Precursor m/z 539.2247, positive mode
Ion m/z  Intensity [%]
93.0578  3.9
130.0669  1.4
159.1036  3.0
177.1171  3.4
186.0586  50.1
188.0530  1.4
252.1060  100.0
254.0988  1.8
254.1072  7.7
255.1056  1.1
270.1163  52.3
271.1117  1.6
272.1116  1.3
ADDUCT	[2M+H]+
FORMULA	C13H19NO3S
FRAGMENTS	270.1163 C13H20NO3S+, 252.1060 C13H18NO2S+, 186.0586 C8H12NO2S+, 93.0578 C6H7N+
RDBE	5
SMILES	CCS(=O)(=O)c1ccc(NC2CCCC2O)cc1
INSTRUMENT	Bruker timsTOF Pro 2
COLLISION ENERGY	40 eV
CCS	226.8
